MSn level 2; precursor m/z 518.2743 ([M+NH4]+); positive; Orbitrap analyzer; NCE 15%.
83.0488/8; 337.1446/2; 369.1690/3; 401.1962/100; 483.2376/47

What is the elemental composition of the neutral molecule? C28H36O8. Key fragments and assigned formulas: 483.2376 C28H35O7+, 401.1962 C23H29O6+, 369.1690 C22H25O5+, 83.0488 C5H7O+. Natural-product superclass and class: Shikimates and Phenylpropanoids; Lignans; Dibenzocyclooctadienes lignans. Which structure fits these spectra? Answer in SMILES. CC=C(C)C(=O)Oc1c(OC)c(OC)cc2c1-c1c(cc(OC)c(OC)c1OC)CC(C)(O)C(C)C2.
